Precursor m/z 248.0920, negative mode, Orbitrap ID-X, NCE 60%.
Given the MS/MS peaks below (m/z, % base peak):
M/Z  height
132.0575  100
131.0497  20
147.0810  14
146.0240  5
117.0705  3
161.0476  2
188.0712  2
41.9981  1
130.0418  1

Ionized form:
[M-H]-
Uncharged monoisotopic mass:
249.1001
What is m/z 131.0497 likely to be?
C9H7O-
Fragment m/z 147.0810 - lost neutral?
C3H3NO3
What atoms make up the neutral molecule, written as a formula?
C13H15NO4
What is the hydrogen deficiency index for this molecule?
7
Propose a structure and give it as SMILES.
CN1C(=O)CC(C(=O)O)C1c1cccc(OC)c1
